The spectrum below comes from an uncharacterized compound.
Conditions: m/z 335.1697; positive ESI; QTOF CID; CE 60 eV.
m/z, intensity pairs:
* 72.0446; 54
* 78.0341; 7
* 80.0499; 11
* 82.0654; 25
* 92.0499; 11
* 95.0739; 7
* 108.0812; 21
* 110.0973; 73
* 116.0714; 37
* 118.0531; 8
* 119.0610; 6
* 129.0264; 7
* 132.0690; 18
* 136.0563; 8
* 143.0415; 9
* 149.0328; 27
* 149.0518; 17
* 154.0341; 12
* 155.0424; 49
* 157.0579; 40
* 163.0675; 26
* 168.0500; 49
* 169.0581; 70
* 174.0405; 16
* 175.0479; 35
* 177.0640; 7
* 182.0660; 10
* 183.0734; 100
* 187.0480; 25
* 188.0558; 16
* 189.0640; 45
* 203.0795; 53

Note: [M+H]+ assumed; M = 335.1697 - 1.0073 = 334.1624 Da.
Of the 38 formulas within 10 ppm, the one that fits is C14H21F3N4O2 (+2.3 ppm, RDBE 5).
What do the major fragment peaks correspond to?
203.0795 C9H10F3N2+, loss of C5H12N2O2
189.0640 C8H8F3N2+, loss of C6H14N2O2
183.0734 C9H9F2N2+, loss of C5H13FN2O2
110.0973 C7H12N+, loss of C7H10F3N3O2
72.0446 C3H6NO+, loss of C11H16F3N3O
Fragmentation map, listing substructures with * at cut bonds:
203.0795 *CCC(CC*)c1nc(C(F)(F)F)c[nH]1
110.0973 *CCN1CCC(*)CC1
72.0446 *C(=O)N(C)C
The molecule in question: 2-{4-[4-(trifluoromethyl)-1H-imidazol-2-yl]piperidin-1-yl}ethyl N,N-dimethylcarbamate (C14H21F3N4O2), SMILES CN(C)C(=O)OCCN1CCC(c2nc(C(F)(F)F)c[nH]2)CC1.
Be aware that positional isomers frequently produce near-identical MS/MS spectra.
